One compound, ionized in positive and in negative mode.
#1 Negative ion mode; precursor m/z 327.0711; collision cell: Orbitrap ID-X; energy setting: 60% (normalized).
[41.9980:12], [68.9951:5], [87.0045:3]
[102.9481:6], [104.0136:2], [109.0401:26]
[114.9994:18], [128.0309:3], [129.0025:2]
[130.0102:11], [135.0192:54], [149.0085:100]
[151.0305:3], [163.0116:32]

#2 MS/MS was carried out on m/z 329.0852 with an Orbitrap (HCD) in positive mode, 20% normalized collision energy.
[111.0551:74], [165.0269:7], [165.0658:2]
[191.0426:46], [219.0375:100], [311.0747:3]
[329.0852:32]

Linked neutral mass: 328.0784 from 327.0711 as [M-H]-, 328.0779 from 329.0852 as [M+H]+
{"formula": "C13H11F3N4O3", "fragments": "from the [M+H]+ precursor, 311.0747 C13H10F3N4O2+, 219.0375 C8H6F3N2O2+, 191.0426 C7H6F3N2O+, 165.0269 C5H4F3N2O+, 111.0551 C5H7N2O+", "smiles": "CC(C(=O)Nc1ncccc1O)n1nc(C(F)(F)F)ccc1=O"}
